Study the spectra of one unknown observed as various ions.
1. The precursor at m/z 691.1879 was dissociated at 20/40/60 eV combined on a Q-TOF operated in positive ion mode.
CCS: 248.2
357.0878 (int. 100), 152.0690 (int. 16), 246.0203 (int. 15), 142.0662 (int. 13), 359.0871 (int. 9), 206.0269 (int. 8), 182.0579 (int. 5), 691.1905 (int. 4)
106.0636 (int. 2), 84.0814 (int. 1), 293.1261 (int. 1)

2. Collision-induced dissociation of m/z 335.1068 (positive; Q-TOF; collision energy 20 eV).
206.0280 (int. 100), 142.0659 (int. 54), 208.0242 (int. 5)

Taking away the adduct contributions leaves 334.0993 from 691.1879 as [2M+Na]+, 334.0995 from 335.1068 as [M+H]+.
FORMULA: C16H18N2O4S
FRAGMENTS: from the [2M+Na]+ precursor, 357.0878 C16H18N2NaO4S+; 206.0269 C10H8NO2S+; 152.0690 C6H11NNaO2+; 142.0662 C5H13NNaS+
SMILES: CC1(C(=O)O)CCCN1S(=O)(=O)Cc1cccc2cccnc12
